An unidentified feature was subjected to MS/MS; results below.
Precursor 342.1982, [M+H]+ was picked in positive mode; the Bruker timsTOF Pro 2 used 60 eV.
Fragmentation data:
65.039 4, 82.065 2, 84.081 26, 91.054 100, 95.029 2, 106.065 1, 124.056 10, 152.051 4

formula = C20H24FN3O
name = 1-[3-(benzylamino)piperidin-1-yl]-3-(5-fluoropyridin-3-yl)propan-1-one
smiles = O=C(CCc1cncc(F)c1)N1CCCC(NCc2ccccc2)C1
